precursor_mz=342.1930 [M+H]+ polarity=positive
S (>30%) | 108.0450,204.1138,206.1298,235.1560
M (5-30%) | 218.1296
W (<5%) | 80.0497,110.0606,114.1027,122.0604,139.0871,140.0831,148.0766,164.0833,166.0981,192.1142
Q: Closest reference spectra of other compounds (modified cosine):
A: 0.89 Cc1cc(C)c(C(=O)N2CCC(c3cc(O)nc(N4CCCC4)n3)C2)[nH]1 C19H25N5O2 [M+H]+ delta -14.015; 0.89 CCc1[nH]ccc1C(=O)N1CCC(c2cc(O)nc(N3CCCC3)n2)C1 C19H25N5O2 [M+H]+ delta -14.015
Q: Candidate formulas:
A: C15H32FNO2S2 (-0.4 ppm), C18H23N5O2 (+1.6 ppm), C14H28FNO7 (+2.2 ppm), C16H28N3O3P (-3.2 ppm), C14H29ClFN3O3 (-7.1 ppm); 32 CHNOPSFCl formulas within 10 ppm
Q: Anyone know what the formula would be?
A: C18H23N5O2
Q: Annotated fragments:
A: 235.1560 C12H19N4O+; 206.1298 C11H16N3O+; 108.0450 C6H6NO+
Q: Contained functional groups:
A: amide, pyrrolidine, pyrimidine
Q: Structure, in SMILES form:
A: Cc1c[nH]cc1C(=O)N1CCC(c2cc(O)nc(N3CCCC3)n2)C1
Q: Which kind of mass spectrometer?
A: Bruker timsTOF Pro 2
Q: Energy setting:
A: 40 eV
Q: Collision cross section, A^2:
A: 179.5
